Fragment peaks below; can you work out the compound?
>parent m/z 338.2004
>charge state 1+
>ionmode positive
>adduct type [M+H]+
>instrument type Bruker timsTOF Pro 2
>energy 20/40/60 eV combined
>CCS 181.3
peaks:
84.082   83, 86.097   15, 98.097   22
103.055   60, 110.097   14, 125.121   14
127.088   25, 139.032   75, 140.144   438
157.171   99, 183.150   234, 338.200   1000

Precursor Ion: C18H29ClN3O+
Diagnostic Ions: 84.082 = tetrahydropyridinium (piperidine type)
Formula: C18H28ClN3O
Smiles: CC(C)CN1CCC(NC(=O)NC(C)c2ccccc2Cl)CC1
